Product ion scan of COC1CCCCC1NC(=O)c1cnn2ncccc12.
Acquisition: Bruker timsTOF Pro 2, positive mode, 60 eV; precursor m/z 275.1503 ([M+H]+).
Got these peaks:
minor, ≤ 5 %: 91.0298. intermediate, 5–30 %: 90.0346, 118.0407. dominant, > 30 %: 146.0357.
